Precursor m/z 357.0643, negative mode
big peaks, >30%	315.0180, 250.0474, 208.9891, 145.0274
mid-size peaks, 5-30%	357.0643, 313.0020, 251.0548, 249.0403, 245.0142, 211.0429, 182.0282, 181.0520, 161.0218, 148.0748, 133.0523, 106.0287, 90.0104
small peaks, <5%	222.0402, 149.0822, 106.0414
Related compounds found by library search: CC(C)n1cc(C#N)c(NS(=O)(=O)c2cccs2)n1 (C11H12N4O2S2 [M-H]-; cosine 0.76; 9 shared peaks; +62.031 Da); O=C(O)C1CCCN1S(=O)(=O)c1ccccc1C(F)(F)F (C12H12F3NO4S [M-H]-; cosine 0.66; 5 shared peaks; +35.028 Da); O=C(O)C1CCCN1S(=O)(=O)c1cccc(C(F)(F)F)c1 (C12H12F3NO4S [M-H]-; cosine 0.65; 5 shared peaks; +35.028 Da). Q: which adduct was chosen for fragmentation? [M-H]-. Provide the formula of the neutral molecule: C14H13F3N4O2S. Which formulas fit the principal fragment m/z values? 315.0180 C11H6F3N4O2S-, 245.0142 C10H5N4O2S-, 208.9891 C7H4F3O2S-, 145.0274 C7H4F3-, 133.0523 C6H5N4-. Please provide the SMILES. CC(C)n1cc(C#N)c(NS(=O)(=O)c2ccccc2C(F)(F)F)n1. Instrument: Bruker timsTOF Pro 2. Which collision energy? 40 eV. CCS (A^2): 173.4.
